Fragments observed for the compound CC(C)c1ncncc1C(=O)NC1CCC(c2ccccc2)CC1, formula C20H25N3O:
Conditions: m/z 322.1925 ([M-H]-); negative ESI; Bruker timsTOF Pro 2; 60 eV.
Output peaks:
strong (>30%): 93.047
medium (5-30%): 79.030 [C4H3N2-]
weak (<5%): 119.063 [C7H7N2-]
Collision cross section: 188.5
